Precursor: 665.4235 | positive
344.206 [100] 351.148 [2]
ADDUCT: [2M+Na]+
FORMULA: C16H27N5O2
PRECURSOR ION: C32H54N10NaO4+
FRAGMENTS: 344.206 C16H27N5NaO2+
INSTRUMENT: Bruker timsTOF Pro 2
COLLISION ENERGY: 20 eV
CCS: 253.9
